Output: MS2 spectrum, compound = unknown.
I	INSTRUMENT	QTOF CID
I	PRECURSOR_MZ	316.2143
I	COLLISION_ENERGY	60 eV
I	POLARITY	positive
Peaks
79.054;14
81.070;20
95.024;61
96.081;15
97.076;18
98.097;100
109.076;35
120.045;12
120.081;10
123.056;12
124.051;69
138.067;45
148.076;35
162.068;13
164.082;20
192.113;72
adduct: [M+H]+
formula: C17H25N5O
smiles: CCOc1cc(N2CCC(Cn3nc(C)cc3C)CC2)ncn1
name: 4-{4-[(3,5-dimethyl-1H-pyrazol-1-yl)methyl]piperidin-1-yl}-6-ethoxypyrimidine
